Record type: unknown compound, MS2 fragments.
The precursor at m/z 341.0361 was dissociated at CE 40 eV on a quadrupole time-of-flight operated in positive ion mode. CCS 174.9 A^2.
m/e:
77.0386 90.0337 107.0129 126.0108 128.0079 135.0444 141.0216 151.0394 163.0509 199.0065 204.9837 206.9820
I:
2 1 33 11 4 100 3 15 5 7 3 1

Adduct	[M+H]+
Formula	C14H13ClN2O4S
Smiles	O=S(=O)(NCc1ncccc1Cl)c1ccc2c(c1)OCCO2
Name	N-[(3-chloropyridin-2-yl)methyl]-2,3-dihydro-1,4-benzodioxine-6-sulfonamide
